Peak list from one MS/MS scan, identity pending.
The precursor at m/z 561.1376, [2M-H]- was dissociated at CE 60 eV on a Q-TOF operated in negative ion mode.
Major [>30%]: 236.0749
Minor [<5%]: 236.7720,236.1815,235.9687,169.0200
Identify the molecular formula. C13H15NO4S
Annotated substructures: carboxylic acid, amide, morpholine, thiophene
Which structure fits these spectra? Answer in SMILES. O=C(O)c1ccc(C(=O)N2CCOCC2C2CC2)s1
Best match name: 5-(3-cyclopropylmorpholine-4-carbonyl)thiophene-2-carboxylic acid
